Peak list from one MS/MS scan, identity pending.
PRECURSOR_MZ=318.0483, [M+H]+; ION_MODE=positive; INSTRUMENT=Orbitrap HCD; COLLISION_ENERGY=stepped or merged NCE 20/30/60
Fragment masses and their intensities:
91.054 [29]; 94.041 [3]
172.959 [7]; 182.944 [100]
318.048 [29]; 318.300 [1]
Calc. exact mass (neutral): 317.0415. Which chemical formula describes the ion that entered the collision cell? C16H17BrNO+. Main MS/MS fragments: 182.944 C7H4BrO+; 91.054 C7H7+. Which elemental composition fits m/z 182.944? C7H4BrO+. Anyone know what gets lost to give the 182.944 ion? C9H13N. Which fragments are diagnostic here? 91.054 = benzyl/tropylium. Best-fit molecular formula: C16H16BrNO. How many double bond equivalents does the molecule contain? 9. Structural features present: amide; benzene ring; aryl bromide. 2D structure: O=C(NCCCc1ccccc1)c1ccc(Br)cc1.
